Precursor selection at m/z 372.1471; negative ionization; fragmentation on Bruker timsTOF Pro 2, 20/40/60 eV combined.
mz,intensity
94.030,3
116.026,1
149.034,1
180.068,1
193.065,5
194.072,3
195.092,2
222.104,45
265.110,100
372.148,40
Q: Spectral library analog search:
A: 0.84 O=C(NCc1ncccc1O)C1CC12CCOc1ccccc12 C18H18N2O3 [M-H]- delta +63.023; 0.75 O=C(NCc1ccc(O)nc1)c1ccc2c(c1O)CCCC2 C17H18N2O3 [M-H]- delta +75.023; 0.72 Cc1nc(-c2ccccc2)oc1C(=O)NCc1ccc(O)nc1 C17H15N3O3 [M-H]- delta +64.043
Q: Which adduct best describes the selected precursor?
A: [M-H]-
Q: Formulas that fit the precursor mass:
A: C21H19N5O2 (+1.3 ppm), C11H26ClFN7O2P (-3.9 ppm), C13H23F4N5OS (-4.2 ppm), C11H25FN5O6P (+4.6 ppm), C12H27N3O8S (+6.7 ppm); 73 CHNOPSFCl formulas within 10 ppm
Q: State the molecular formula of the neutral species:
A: C21H19N5O2
Q: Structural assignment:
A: CCn1ncc2c(C(=O)NCc3ccc(O)nc3)cc(-c3ccccc3)nc21
